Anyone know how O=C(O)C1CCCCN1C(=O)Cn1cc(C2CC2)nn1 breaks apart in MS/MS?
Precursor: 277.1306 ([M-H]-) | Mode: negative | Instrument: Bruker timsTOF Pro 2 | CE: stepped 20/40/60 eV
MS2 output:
#m/z;Relative;assignment
108.0558;261;C5H6N3-
109.0398;57;
121.0521;36;C5H5N4-
128.0712;999;C6H10NO2-
148.0516;33;C7H6N3O-
177.1032;814;
203.0818;26;
205.1345;592;
233.1407;375;C12H17N4O-
259.1190;159;C13H15N4O2-
277.1309;939;C13H17N4O3-
Collision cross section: 170.0
